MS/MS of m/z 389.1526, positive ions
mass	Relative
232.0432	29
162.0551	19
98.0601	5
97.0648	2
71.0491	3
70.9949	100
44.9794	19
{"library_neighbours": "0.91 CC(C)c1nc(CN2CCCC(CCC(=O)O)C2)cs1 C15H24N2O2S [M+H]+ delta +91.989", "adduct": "[M+H]+", "formula": "C20H24N2O4S", "smiles": "COC(=O)c1ccc(-c2nc(CN3CCOC(C4CCCO4)C3)cs2)cc1", "instrument": "Orbitrap ID-X", "collision_energy": "60% (normalized)"}
